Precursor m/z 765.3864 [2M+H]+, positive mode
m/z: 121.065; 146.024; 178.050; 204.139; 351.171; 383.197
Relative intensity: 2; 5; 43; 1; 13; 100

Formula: C22H26N2O4
Groups: amide; methoxy; carbamate; benzene ring; piperidine
Smiles: COC(=O)Nc1cccc(C(=O)N2CCC(Cc3ccc(OC)cc3)CC2)c1
Instrument: Bruker timsTOF Pro 2
Collision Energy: 60 eV
Ccs: 258.0
